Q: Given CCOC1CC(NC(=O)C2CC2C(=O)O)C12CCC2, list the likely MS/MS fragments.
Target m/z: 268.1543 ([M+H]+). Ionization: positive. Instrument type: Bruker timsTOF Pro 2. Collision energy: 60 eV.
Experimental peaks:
67.042 144
67.054 136
68.050 115
77.039 999
82.066 409
91.055 866
93.070 147
110.098 128
Collision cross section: 163.3
